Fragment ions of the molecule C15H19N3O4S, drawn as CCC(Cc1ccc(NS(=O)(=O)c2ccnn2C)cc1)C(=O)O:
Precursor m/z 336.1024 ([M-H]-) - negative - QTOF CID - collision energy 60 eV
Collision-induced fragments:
[81.046, 100] "C4H5N2-" / [91.043, 4] "C6H5N-" / [145.008, 47] "C4H5N2O2S-" / [156.056, 6] / [157.063, 4] / [236.051, 7] "C10H10N3O2S-" / [262.067, 4] "C12H12N3O2S-"
CCS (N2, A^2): 180.0
